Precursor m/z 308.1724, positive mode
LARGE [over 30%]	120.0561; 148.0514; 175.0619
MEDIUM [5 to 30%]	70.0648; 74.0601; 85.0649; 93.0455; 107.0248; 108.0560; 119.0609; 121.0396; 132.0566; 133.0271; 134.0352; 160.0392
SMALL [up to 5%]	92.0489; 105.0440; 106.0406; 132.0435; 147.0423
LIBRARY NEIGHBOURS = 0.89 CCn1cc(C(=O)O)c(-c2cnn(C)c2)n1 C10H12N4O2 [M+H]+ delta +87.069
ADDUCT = [M+H]+
CANDIDATE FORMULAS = C11H22FN5O4 (-1.5 ppm), C14H21N5O3 (+2.2 ppm), C9H22ClN9O (+5.0 ppm), C13H25NO7 (+6.6 ppm), C14H24ClF2N3 (+7.9 ppm); 14 CHNOPSFCl formulas within 10 ppm
FORMULA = C14H21N5O3
FRAGMENTS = 175.0619 C8H7N4O+; 148.0514 C7H6N3O+; 120.0561 C6H6N3+
GROUPS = amide, methoxy, pyrazole
SMILES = C(CC(COC)NC(=O)c1c[nH]nc1-c1cnn(C)c1)OC
NAME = N-(1,4-dimethoxybutan-2-yl)-1'-methyl-1H,1'H-[3,4'-bipyrazole]-4-carboxamide
INSTRUMENT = Bruker timsTOF Pro 2
COLLISION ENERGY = 60 eV
CCS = 168.2
